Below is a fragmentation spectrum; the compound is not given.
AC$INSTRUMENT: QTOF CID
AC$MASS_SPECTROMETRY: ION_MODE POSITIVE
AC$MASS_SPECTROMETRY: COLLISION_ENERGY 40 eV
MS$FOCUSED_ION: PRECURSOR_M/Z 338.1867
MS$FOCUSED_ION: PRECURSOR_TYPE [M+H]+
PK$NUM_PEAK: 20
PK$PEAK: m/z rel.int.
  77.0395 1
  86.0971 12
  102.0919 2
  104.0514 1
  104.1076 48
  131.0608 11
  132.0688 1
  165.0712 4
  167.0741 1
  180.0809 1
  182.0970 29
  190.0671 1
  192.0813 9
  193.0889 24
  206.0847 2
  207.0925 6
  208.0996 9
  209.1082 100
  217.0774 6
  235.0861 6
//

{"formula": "C20H23N3O2", "groups": "alcohol; urea; benzene ring; indole", "smiles": "CCN(C(=O)Nc1c(-c2ccccc2)[nH]c2ccccc12)C(C)CO"}
